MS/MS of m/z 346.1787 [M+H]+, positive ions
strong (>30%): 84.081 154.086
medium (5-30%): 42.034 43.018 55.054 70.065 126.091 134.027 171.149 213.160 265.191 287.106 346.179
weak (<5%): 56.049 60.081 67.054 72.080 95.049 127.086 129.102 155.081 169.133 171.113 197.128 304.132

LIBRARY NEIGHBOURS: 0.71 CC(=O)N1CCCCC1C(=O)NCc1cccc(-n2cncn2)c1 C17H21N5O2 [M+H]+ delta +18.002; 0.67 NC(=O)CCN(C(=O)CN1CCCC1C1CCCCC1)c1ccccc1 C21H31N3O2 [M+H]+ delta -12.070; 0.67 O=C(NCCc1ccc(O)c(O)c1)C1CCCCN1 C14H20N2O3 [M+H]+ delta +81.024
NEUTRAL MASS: 345.1722
CANDIDATE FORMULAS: C16H20FN7O (+0.3 ppm), C15H27N3O4S (-2.3 ppm), C15H30ClF2NOS (+2.8 ppm), C21H22F3N (+2.9 ppm), C23H23NO2 (-4.2 ppm); 25 CHNOPSFCl formulas within 5 ppm
FORMULA: C15H27N3O4S
PRECURSOR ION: C15H28N3O4S+
SMILES: O=C1CN(C(=O)CC2(C)CCS(=O)(=O)N2)CC(C)(C)N1C(C)C
INSTRUMENT: Orbitrap ID-X, MSn scans merged into one pseudo-MS2
COLLISION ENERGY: merged NCE 20/30/40/60
